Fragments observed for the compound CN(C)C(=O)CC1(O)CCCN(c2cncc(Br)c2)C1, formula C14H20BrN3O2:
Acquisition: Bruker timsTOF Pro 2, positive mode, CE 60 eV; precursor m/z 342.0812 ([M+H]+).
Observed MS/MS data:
77.0392   0.10
119.0604   0.12
144.0687   0.16
147.0923   0.42
155.9445   0.39
156.0690   0.10
157.0761   0.16
157.9611   0.10
171.0919   0.23
182.9554   0.11
184.9710   0.44
208.9705   0.29
222.9872   0.15
234.9869   0.49
235.9943   0.37
251.0185   1.00
255.0132   0.43
CCS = 172.8
